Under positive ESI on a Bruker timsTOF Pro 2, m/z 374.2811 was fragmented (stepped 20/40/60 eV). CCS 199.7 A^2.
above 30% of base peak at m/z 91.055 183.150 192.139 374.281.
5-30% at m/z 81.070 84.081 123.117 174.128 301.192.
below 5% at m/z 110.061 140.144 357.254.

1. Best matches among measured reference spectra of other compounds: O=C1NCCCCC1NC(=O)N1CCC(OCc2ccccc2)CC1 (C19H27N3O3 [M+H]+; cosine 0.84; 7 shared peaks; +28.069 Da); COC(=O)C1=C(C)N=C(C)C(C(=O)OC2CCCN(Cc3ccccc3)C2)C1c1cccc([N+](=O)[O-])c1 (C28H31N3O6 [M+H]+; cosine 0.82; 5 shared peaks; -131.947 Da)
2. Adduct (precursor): [M+H]+
3. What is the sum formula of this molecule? C22H35N3O2
4. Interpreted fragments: 192.139 C12H18NO+, 183.150 C10H19N2O+, 91.055 C7H7+
5. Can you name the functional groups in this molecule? secondary amine, urea, benzene ring, piperidine
6. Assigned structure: CC1(C)CC(NC(=O)N2CCC(OCc3ccccc3)CC2)CC(C)(C)N1
